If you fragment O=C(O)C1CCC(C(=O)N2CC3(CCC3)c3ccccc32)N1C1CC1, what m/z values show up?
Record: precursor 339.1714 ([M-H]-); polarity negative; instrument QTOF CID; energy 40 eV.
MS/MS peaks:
strong (>30%): 128.0491 [C9H6N-] 130.0638 [C6H10O3-]
medium (5-30%): 158.0975 [C11H12N-]
weak (<5%): 251.1546 [C17H19N2-] 311.1631
